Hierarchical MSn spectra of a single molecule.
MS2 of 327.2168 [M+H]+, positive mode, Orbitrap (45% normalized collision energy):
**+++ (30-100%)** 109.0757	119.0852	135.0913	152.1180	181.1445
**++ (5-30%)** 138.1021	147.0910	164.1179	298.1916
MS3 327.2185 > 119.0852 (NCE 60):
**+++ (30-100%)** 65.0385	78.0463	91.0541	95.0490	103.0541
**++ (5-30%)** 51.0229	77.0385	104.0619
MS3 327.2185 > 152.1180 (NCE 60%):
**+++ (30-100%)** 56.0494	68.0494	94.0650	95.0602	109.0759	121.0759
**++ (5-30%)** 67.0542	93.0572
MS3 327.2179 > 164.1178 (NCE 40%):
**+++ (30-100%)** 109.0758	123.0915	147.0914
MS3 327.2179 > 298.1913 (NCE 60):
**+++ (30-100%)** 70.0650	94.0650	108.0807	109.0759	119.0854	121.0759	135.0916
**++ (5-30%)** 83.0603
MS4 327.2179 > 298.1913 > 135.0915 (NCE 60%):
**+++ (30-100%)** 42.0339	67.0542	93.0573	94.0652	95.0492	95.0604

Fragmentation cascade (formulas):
C19H27N4O+ -(C10H16N4O)-> C9H11+
C19H27N4O+ -(C11H13NO)-> C8H14N3+
C19H27N4O+ -(C10H13NO)-> C9H14N3+
C19H27N4O+ -(CH3N)-> C18H24N3O+ -(C10H13NO)-> C8H11N2+
1. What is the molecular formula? C19H26N4O
2. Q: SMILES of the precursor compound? n1cc(C2CNCC2CNC(=O)Cc2cccc(CC)c2)n(C)c1
